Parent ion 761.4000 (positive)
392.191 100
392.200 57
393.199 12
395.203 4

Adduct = [2M+Na]+
Formula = C21H27N3O3
Precursor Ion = C42H54N6NaO6+
Instrument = Bruker timsTOF Pro 2
Collision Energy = 20 eV
Ccs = 271.9
